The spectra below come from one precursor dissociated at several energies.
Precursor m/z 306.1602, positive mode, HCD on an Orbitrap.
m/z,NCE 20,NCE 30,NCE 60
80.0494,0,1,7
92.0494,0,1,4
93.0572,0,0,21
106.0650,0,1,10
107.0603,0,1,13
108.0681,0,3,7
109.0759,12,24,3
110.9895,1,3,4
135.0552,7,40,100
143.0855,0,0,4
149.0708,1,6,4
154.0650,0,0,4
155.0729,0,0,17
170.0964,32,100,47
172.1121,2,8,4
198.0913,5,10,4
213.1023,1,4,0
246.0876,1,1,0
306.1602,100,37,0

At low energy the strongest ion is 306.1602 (C19H20N3O+), but at high energy 135.0552 (C7H7N2O+) outgrows it.
Question: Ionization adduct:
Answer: [M+H]+
Question: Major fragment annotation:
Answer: 170.0964 C12H12N+; 155.0729 C11H9N+; 135.0552 C7H7N2O+; 109.0759 C6H9N2+; 107.0603 C6H7N2+; 93.0572 C6H7N+
Question: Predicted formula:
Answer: C19H19N3O
Question: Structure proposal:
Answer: Cc1ccc(-n2cccc2CC(=O)NCc2ccncc2)cc1
Question: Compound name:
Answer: 2-[1-(4-METHYLPHENYL)-1H-PYRROL-2-YL]-N-[(PYRIDIN-4-YL)METHYL]ACETAMIDE
